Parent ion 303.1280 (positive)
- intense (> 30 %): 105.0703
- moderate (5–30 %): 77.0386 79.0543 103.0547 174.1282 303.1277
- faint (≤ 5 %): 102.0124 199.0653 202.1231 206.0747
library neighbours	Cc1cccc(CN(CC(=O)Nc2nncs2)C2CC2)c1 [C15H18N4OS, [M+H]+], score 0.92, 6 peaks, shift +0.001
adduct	[M+H]+
formula	C15H18N4OS
name	2-{cyclopropyl[(4-methylphenyl)methyl]amino}-N-(1,3,4-thiadiazol-2-yl)acetamide
smiles	Cc1ccc(CN(CC(=O)Nc2nncs2)C2CC2)cc1
instrument	Bruker timsTOF Pro 2
collision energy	stepped 20/40/60 eV
ccs	170.1
